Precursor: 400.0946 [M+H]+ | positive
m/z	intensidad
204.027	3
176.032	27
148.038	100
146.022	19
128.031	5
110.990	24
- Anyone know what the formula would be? C17H16F3N3O3S
- Unsaturation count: 10
- Substructure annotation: amide, pyridine, piperazine, thiophene, trifluoromethyl
- Structure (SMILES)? O=C(Cn1cc(C(F)(F)F)ccc1=O)N1CCN(C(=O)c2cccs2)CC1
- What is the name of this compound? 1-{2-oxo-2-[4-(thiophene-2-carbonyl)piperazin-1-yl]ethyl}-5-(trifluoromethyl)-1,2-dihydropyridin-2-one
- Which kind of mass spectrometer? Bruker timsTOF Pro 2
- Energy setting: 60 eV
- CCS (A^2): 179.2
